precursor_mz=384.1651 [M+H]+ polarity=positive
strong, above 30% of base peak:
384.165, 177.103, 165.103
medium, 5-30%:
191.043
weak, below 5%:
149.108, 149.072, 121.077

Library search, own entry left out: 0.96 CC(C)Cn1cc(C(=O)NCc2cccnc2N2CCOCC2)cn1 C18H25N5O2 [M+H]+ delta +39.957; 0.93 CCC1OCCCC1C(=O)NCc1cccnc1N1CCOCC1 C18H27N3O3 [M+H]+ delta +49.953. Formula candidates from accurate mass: C17H20F3N5O2 (+2.4 ppm), C18H26ClN3O4 (-8.8 ppm), C15H29NO8S (-9.3 ppm); 86 CHNOPSFCl formulas within 10 ppm. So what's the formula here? C17H20F3N5O2. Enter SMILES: O=C(NCc1cccnc1N1CCOCC1)c1cnn(CCC(F)(F)F)c1. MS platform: Bruker timsTOF Pro 2. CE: 20 eV. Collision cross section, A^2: 192.6.
